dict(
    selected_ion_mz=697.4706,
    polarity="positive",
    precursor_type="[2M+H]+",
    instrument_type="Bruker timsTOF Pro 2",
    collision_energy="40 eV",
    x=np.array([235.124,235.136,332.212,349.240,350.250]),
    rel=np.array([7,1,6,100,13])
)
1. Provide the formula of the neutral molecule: C19H29FN4O
2. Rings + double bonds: 7
3. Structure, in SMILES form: CCN1CCN(c2ccc(C(=O)N3CCCCC3CN)cc2F)CC1
